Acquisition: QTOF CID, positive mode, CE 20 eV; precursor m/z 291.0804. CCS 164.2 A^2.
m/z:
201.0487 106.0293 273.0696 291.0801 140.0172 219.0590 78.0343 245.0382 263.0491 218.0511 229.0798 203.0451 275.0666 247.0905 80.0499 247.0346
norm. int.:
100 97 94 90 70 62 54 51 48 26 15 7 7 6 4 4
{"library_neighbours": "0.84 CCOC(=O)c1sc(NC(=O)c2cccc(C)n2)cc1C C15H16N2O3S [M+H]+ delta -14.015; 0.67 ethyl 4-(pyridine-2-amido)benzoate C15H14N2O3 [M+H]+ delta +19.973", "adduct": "[M+H]+", "formula": "C14H14N2O3S", "fragments": "273.0696 C14H13N2O2S+; 263.0491 C12H11N2O3S+; 245.0382 C12H9N2O2S+; 219.0590 C11H11N2OS+; 201.0487 C11H9N2S+; 140.0172 C6H6NOS+; 106.0293 C6H4NO+; 78.0343 C5H4N+", "neutral_losses": "H2O (water) to 273.0696; C2H4 (ethylene) to 263.0491; C2H6O (ethanol) to 245.0382", "groups": "ester; amide; pyridine; thiophene", "smiles": "CCOC(=O)c1sc(NC(=O)c2ccccn2)cc1C"}
